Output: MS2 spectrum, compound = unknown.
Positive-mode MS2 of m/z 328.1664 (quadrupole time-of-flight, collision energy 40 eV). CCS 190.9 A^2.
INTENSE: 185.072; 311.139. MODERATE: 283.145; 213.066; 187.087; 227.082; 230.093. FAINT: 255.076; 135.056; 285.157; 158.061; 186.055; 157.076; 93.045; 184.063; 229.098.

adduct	[M+H]+
neutral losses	H3N (ammonia) to 311.139; CH3NO (formamide (or NH3 + CO)) to 283.145
formula	C18H21N3O3
groups	amide, benzene ring, pyridine
smiles	CC(C)(C)CC(=O)Nc1ccc(Oc2cccc(C(N)=O)c2)nc1
